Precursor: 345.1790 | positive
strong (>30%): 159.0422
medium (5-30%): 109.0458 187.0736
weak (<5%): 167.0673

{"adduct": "[M+H]+", "formula": "C17H23F3N2O2", "smiles": "CC(C)NC(=O)CCNC(=O)C(C)(C)c1cccc(C(F)(F)F)c1", "instrument": "Bruker timsTOF Pro 2", "collision_energy": "60 eV", "ccs": "184.5"}
